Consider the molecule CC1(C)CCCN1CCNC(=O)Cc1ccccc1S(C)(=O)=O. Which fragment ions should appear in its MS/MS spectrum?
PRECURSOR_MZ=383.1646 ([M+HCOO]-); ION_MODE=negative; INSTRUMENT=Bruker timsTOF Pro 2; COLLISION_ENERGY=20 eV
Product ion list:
strong (>30%): 169.0323 [C8H9O2S-] 337.1577 [C17H25N2O3S-] 347.1500
medium (5-30%): 164.0728 256.0796 347.1594
weak (<5%): 78.9845 [CH3O2S-] 171.0380 182.0712 309.1731
Ion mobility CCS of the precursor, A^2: 191.6
